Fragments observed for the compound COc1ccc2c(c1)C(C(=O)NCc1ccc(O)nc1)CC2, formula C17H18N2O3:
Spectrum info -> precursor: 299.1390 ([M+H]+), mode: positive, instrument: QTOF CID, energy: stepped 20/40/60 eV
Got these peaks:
large: [108.045 [C6H6NO+],147.081 [C10H11O+],299.139 [C17H19N2O3+]]
medium: [80.050 [C5H6N+],91.055 [C7H7+],115.055 [C9H7+],132.057 [C9H8O+],133.065 [C9H9O+],192.103 [C11H14NO2+]]
small: [91.042 [C6H5N+],96.045 [C5H6NO+],105.070 [C8H9+],107.049 [C7H7O+],117.070 [C9H9+],125.072 [C6H9N2O+],131.050 [C9H7O+]]
